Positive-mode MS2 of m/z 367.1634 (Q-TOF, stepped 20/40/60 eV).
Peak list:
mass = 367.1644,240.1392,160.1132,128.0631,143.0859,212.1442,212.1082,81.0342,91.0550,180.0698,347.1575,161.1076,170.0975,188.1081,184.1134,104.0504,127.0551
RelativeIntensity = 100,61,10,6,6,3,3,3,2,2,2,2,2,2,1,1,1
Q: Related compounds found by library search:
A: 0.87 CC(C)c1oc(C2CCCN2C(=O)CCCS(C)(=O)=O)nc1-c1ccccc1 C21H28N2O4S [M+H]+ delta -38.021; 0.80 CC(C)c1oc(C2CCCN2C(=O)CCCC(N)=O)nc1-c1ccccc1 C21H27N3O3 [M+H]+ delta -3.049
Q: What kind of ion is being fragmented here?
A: [M+H]+
Q: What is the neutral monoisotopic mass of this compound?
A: 366.1555
Q: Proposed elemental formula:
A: C19H21F3N2O2
Q: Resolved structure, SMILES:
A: CC(C)c1oc(C2CCCN2C(=O)CC(F)(F)F)nc1-c1ccccc1
